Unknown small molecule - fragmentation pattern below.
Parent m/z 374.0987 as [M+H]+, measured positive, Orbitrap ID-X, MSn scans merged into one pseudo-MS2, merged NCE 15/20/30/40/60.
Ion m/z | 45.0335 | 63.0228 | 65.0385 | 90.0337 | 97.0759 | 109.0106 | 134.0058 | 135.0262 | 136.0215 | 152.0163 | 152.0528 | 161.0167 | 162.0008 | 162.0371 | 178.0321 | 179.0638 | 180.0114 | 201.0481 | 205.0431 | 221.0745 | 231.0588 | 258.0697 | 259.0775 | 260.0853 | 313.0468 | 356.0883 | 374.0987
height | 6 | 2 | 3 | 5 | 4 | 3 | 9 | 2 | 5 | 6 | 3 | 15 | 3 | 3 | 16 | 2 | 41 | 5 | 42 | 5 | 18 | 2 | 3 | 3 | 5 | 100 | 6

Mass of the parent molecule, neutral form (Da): 373.0919. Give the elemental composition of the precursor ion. C18H20N3O2S2+. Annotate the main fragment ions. 356.0883 C18H18N3OS2+; 231.0588 C12H11N2OS+; 205.0431 C10H9N2OS+; 178.0321 C9H8NOS+; 161.0167 C8H5N2S+. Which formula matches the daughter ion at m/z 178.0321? C9H8NOS+. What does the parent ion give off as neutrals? H2O (water) to 356.0883. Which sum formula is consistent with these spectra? C18H19N3O2S2. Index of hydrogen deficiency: 11. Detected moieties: amide, alcohol, tertiary amine, benzene ring, piperazine, thiophene, thiazole. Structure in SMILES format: O=C(c1nc2ccccc2s1)N1CCN(CC(O)c2cccs2)CC1.
